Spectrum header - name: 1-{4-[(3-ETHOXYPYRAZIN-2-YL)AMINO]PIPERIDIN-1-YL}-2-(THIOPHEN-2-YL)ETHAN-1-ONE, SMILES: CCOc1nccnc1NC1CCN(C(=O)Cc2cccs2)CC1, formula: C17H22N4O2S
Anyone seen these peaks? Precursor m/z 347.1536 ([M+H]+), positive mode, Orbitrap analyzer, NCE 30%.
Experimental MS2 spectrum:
- Minor (below 5%): 97.0102, 319.1226
- Intermediate (5-30%): 110.0596, 125.0051, 138.0367, 140.0814, 166.0318, 192.1368, 223.1552, 347.1537
- Dominant (above 30% of base peak): 84.0803, 208.0789
